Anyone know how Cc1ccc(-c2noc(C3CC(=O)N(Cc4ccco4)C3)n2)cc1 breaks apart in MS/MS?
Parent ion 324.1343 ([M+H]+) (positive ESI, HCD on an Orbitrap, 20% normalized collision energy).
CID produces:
81.0331 (999, C5H5O+), 96.0439 (33, C5H6NO+), 124.0388 (34, C6H6NO2+), 133.0756 (45, C8H9N2+), 213.1018 (48, C13H13N2O+), 227.0813 (118, C13H11N2O2+), 228.1129 (22, C13H14N3O+), 256.1078 (325, C14H14N3O2+), 324.1324 (43, C18H18N3O3+)
